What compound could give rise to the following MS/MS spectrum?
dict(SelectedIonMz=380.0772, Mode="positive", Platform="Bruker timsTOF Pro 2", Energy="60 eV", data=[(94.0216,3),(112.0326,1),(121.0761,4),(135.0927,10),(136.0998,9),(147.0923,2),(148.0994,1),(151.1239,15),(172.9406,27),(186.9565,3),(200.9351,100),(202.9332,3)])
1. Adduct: [M+H]+
2. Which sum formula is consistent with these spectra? C17H19BrFN3O
3. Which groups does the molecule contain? amide, benzene ring, imidazole, aryl fluoride, aryl bromide
4. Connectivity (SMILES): CC(C)c1nc2c(n1C)CCN(C(=O)c1ccc(F)cc1Br)C2
5. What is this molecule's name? 5-(2-bromo-4-fluorobenzoyl)-1-methyl-2-(propan-2-yl)-1H,4H,5H,6H,7H-imidazo[4,5-c]pyridine
